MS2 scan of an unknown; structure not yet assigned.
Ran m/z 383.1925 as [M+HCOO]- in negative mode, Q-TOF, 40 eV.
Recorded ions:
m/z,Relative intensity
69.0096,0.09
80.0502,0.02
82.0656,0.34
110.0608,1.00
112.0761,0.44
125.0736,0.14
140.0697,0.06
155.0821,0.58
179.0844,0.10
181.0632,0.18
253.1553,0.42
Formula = C16H26N4O4
Groups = urea
Smiles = Cc1noc(C(NC(=O)NCC2CCCCO2)C2CCOCC2)n1
